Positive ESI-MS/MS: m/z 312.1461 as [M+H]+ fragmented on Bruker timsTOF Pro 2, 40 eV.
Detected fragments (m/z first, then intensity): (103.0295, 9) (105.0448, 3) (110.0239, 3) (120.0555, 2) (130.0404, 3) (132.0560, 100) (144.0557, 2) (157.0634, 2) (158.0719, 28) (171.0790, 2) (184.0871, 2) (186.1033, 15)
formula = C16H17N5O2
smiles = Cc1cc(C(=O)NC2CCN(c3ccc(C#N)cn3)CC2)no1
